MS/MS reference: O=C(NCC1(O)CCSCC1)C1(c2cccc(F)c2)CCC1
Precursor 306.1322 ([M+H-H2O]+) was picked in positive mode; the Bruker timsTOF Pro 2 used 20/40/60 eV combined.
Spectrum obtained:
Short (up to 5%) at m/z 85.0107,147.0612.
Medium (5 to 30%) at m/z 77.0386,79.0543,101.0391,113.0425,121.0453,129.0704,134.0531.
Tall (over 30%) at m/z 109.0453,149.0767,306.1325.
Collision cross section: 171.4
